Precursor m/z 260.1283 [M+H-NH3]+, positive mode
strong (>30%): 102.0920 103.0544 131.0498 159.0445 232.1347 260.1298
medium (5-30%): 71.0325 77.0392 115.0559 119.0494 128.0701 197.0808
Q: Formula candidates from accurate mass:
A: C15H20N2O3 (+0.7 ppm), C8H20N8OS (-1.8 ppm), C10H21ClN6O (+3.8 ppm), C10H20F4N2O2 (+5.4 ppm), C15H20F4 (-9.2 ppm); 14 CHNOPSFCl formulas within 10 ppm
Q: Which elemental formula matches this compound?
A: C15H20N2O3
Q: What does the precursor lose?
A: CO (carbon monoxide) to 232.1347
Q: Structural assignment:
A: CC1CN(C(=O)CCc2ccccc2C(N)=O)CCO1
Q: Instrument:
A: Bruker timsTOF Pro 2
Q: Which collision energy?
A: 20/40/60 eV combined
Q: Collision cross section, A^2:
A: 157.0
